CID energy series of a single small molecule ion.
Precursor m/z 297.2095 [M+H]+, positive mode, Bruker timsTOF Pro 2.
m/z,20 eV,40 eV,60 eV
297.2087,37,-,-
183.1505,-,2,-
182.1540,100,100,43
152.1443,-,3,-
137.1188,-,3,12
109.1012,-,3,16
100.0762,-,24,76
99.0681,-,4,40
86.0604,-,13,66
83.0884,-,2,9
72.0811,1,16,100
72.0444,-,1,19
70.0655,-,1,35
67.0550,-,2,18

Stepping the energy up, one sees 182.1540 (C11H20NO+) lose its lead to 72.0811 (C4H10N+).
1. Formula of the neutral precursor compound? C15H25FN4O
2. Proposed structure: C1C(C2CCCCC2)OCCN1Cc1ncnn1CCF
